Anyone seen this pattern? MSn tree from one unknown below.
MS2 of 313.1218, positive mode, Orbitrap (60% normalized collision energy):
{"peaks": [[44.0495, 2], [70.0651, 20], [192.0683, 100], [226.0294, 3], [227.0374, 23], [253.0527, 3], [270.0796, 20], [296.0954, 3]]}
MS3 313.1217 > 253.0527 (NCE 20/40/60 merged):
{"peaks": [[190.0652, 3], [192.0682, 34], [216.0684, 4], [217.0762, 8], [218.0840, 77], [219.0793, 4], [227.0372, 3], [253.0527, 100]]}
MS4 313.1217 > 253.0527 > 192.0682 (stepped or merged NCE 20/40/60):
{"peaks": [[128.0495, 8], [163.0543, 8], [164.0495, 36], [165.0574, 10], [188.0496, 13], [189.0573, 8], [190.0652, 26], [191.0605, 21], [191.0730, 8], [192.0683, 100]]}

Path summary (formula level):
C17H18ClN4+ -(C2H8N2)-> C15H10ClN2+ -(C2H2Cl)-> C13H8N2+
ADDUCT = [M+H]+
FORMULA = C17H17ClN4
SMILES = Clc1ccc2c(c1)N=C(N1CCNCC1)c1ccccc1N2
NAME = N-Desmethylclozapine
